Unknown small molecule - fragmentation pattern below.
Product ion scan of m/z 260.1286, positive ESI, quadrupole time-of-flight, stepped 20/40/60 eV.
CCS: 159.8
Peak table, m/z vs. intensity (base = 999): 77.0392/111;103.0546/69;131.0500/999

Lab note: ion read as [M+H]+, so M = 260.1286 - 1.0073 = 259.1213 Da.
10 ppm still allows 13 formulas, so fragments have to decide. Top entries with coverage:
C8H17N7OS -0.8 ppm, 100%
C15H17NO3 +1.9 ppm, 100%
C12H18FNO4 -2.6 ppm, 94%
C8H14FN7O2 +7.8 ppm, 100%
Coverage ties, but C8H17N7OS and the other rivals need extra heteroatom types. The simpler C15H17NO3 is right (+1.9 ppm; RDBE 8).
Identify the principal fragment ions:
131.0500 C9H7O+, loss of C6H11NO2
103.0546 C8H7+, loss of C7H11NO3
77.0392 C6H5+, loss of C9H13NO3; phenyl
Annotated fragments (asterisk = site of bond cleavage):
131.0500 *Cc1cc2ccccc2o1
Hence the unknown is CN(Cc1cc2ccccc2o1)CC1CCOC1=O, corresponding to C15H17NO3.
Some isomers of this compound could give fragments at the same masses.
